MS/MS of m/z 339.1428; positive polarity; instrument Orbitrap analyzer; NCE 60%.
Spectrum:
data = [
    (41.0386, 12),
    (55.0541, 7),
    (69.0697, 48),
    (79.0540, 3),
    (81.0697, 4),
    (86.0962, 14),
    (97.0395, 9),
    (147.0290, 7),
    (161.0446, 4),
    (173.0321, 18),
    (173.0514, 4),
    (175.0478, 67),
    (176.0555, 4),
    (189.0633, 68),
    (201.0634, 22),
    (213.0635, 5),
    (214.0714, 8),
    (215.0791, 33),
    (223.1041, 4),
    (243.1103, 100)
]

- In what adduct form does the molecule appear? [M+H]+
- Identify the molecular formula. C16H17F3N4O
- What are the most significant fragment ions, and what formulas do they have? 243.1103 C12H14F3N2+; 189.0633 C8H8F3N2+; 175.0478 C7H6F3N2+
- What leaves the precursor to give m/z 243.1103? C4H4N2O
- Total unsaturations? 9
- Resolved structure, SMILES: FC(F)(F)c1cc(N2CCC(COc3cnccn3)CC2)ccn1
